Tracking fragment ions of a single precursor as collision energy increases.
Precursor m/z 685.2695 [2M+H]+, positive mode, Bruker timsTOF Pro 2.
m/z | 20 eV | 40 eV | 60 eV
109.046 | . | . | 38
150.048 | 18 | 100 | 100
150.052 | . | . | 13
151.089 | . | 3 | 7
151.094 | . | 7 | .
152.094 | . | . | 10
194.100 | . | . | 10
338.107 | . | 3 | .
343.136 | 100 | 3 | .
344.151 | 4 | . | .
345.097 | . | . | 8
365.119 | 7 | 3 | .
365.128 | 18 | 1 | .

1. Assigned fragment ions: 150.048 C4H6F2N3O+
2. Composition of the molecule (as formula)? C15H17F3N4O2
3. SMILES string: CC(C)(CNC(=O)NCc1nc(C(F)F)no1)c1ccc(F)cc1
